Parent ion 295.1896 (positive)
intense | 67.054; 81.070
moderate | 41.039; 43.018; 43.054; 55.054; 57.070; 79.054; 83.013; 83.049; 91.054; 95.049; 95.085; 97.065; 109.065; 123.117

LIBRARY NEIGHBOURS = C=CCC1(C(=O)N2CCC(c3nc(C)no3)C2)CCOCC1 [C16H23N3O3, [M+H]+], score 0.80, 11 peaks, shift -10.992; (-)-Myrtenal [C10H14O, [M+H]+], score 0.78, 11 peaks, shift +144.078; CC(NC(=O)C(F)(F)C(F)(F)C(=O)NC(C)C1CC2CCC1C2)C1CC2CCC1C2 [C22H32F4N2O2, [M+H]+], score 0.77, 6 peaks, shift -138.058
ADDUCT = [M+H]+
NEUTRAL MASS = 294.1831
CANDIDATE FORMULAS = C12H27ClN4O2 (+0.2 ppm), C15H28F2OS (-1.9 ppm), C18H27FS (+1.9 ppm), C10H23FN6O3 (+2.6 ppm), C17H26O4 (-2.7 ppm); 6 CHNOPSFCl formulas within 5 ppm
FORMULA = C17H26O4
FRAGMENTS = 123.117 C9H15+; 109.065 C7H9O+; 81.070 C6H9+; 79.054 C6H7+; 67.054 C5H7+
INSTRUMENT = Orbitrap ID-X
COLLISION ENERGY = NCE 60%
